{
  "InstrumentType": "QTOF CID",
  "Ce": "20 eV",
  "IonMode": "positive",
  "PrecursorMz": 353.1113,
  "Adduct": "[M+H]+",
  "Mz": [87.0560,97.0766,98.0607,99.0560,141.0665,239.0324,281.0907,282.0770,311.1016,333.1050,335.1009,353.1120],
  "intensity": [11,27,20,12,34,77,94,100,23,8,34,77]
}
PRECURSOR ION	C17H16F3N2O3+
FRAGMENTS	335.1009 C17H14F3N2O2+, 282.0770 C14H11F3NO2+, 281.0907 C14H12F3N2O+, 239.0324 C12H6F3O2+, 97.0766 C5H9N2+
FORMULA	C17H15F3N2O3
GROUPS	amide, lactam, benzene ring, furan, trifluoromethyl
SMILES	O=C1CCN(C(=O)c2ccc(-c3cccc(C(F)(F)F)c3)o2)CCN1
